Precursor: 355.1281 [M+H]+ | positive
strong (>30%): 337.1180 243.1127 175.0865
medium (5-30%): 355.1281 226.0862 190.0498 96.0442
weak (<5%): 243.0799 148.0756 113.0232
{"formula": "C19H18N2O5", "precursor_ion": "C19H19N2O5+", "smiles": "COc1ccc(C2=NN(C(=O)C3CC3C(=O)O)C(c3ccco3)C2)cc1", "instrument": "Orbitrap ID-X", "collision_energy": "20% (normalized)"}
